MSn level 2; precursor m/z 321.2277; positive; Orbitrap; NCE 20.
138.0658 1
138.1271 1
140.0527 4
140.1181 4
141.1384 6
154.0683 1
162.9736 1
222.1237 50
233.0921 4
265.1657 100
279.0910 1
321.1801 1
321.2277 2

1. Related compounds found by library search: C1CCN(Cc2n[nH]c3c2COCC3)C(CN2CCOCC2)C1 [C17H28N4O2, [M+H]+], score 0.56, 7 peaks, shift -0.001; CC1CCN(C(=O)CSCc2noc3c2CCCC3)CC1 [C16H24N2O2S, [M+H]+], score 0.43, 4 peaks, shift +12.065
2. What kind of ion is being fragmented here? [M+H]+
3. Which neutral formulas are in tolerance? C12H29ClN8 (+0.2 ppm), C16H32O6 (+1.7 ppm), C17H28N4O2 (-2.5 ppm); 6 CHNOPSFCl formulas within 5 ppm
4. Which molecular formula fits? C17H28N4O2
5. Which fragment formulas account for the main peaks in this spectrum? 265.1657 C13H21N4O2+; 222.1237 C11H16N3O2+; 140.1181 C7H14N3+
6. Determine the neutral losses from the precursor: C4H8 (butene) to 265.1657
7. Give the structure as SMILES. CN1CC(C(=O)Nc2cc(C(C)(C)C)nn2C(C)(C)C)CC1=O
